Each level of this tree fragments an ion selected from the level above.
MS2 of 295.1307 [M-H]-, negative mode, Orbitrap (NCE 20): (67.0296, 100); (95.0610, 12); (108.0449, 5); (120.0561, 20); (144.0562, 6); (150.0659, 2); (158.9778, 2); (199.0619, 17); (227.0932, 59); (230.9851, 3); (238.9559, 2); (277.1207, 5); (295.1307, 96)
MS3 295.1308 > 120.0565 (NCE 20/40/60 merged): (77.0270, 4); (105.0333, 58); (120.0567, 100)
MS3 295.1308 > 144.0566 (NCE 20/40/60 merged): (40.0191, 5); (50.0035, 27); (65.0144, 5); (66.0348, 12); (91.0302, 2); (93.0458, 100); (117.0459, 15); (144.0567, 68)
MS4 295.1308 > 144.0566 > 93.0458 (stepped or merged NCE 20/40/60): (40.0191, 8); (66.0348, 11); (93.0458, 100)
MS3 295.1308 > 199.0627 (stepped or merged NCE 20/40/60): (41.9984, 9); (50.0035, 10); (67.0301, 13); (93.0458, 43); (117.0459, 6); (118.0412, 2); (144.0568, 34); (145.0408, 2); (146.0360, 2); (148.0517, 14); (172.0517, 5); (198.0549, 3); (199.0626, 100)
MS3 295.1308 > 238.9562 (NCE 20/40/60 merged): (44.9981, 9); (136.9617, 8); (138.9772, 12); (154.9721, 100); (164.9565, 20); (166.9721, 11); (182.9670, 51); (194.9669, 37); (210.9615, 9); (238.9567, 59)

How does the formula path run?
C15H15N6O- -(C9H9N3O)-> C6H6N3-
C15H15N6O- -(C7H9N3O)-> C8H6N3- -(C3HN)-> C5H5N2-
C15H15N6O- -(C5H8N2)-> C10H7N4O-
- MolecularFormula: C15H16N6O
- SMILES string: N(Cc1cccnc1-n1ccnc1)C(=O)c1cc(CC)[nH]n1
